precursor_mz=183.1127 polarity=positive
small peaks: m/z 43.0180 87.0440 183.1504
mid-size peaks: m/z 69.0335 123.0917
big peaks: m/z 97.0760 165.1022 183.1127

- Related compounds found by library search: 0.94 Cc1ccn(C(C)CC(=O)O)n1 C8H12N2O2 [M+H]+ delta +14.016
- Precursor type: [M+H]+
- Formula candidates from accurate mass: C9H14N2O2 (-0.6 ppm), C4H15ClN6 (+4.1 ppm)
- Assigned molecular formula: C9H14N2O2
- Calculated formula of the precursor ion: C9H15N2O2+
- Top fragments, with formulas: 165.1022 C9H13N2O+, 123.0917 C7H11N2+, 97.0760 C5H9N2+, 87.0440 C4H7O2+, 69.0335 C4H5O+
- Predicted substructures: carboxylic acid; pyrazole
- Elucidated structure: n1c(C)cc(C)n1C(C)CC(=O)O
- Which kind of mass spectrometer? Orbitrap ID-X
- Collision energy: 20% (normalized)
